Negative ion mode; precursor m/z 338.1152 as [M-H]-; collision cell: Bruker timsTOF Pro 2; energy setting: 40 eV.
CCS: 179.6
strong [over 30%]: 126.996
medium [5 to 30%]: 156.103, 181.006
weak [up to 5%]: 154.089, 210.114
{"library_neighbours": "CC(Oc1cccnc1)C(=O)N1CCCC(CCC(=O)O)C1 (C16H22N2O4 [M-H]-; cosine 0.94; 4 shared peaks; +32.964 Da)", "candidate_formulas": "C18H17N3O4 (+1.7 ppm), C15H18FN3O5 (-1.7 ppm), C14H24F2NO2PS (-2.6 ppm), C17H22ClNO4 (-3.7 ppm), C10H21F4N3O3S (-4.4 ppm); 60 CHNOPSFCl formulas within 10 ppm", "formula": "C17H22ClNO4", "smiles": "CC(Oc1ccccc1Cl)C(=O)N1CCCC(CCC(=O)O)C1"}
